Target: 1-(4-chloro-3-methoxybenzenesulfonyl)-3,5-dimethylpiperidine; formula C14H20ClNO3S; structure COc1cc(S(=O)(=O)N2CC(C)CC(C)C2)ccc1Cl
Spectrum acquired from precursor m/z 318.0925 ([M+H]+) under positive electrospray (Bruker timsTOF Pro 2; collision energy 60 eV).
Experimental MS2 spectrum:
- 157.0053	4.3%
- 141.0098	5.0% "C7H6ClO+"
- 125.9870	66.3% "C6H3ClO+"
- 112.1124	35.6% "C7H14N+"
- 110.9999	49.3% "C6H4Cl+"
- 107.0131	10.5%
- 98.0967	100.0% "C6H12N+"
- 97.9918	6.9%
- 84.0812	6.0% "C5H10N+"
- 79.0179	7.9%
- 77.0387	54.6% "C6H5+"
- 75.0229	22.4% "C6H3+"
- 74.0151	5.2% "C6H2+"
- 70.0653	18.2% "C4H8N+"
